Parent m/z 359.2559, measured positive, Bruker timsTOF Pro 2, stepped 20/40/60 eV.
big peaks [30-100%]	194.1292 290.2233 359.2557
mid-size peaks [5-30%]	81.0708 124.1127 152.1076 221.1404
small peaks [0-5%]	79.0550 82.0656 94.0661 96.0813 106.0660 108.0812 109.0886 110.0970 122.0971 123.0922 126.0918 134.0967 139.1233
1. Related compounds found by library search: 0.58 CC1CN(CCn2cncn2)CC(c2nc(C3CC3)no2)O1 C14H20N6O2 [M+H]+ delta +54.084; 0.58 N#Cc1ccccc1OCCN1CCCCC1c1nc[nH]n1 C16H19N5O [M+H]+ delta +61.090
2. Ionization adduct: [M+H]+
3. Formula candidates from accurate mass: C19H30N6O (+1.4 ppm), C24H32F2 (+4.0 ppm), C21H39ClS (+7.0 ppm), C16H34N6OS (-8.0 ppm); 19 CHNOPSFCl formulas within 10 ppm
4. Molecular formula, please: C19H30N6O
5. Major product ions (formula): 290.2233 C17H28N3O+, 194.1292 C10H16N3O+, 139.1233 C8H15N2+, 124.1127 C8H14N+, 123.0922 C7H11N2+, 110.0970 C7H12N+, 81.0708 C6H9+, 79.0550 C6H7+
6. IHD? 8
7. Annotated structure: c1ncn(CCN2CCCC(Cc3nc(C4CCCCCC4)no3)C2)n1
